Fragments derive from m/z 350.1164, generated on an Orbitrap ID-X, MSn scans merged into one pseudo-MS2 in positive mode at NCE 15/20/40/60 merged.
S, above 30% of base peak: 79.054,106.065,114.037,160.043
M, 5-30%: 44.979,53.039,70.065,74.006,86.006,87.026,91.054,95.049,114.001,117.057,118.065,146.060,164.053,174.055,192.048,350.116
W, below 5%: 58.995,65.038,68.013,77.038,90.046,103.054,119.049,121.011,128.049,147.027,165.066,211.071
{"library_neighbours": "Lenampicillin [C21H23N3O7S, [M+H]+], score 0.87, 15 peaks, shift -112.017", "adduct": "[M+H]+", "neutral_mass": "349.1096", "formula": "C16H19N3O4S", "precursor_ion": "C16H20N3O4S+", "diagnostic_ions": "91.054 = benzyl/tropylium", "class": "Lactams / Beta lactams", "np_class": "Amino acids and Peptides > β-lactams > Penicillins", "smiles": "C1(C(=O)O)N2C(=O)C(NC(=O)C(N)c3ccccc3)C2SC1(C)C", "name": "Ampicillin", "reported_from": "Streptomyces niveus, Streptomyces koyangensis and others"}
